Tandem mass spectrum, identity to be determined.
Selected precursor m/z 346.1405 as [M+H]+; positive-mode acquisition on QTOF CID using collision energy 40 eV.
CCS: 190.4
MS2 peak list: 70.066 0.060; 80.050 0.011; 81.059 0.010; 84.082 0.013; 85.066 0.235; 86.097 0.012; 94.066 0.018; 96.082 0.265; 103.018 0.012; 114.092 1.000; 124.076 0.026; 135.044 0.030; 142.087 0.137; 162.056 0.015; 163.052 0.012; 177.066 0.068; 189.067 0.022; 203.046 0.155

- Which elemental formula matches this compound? C17H19N3O5
- Can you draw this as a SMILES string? COC(=O)c1ccc(-c2noc(CN3CCCCC(O)C3=O)n2)cc1
- Identity: methyl 4-{5-[(3-hydroxy-2-oxoazepan-1-yl)methyl]-1,2,4-oxadiazol-3-yl}benzoate
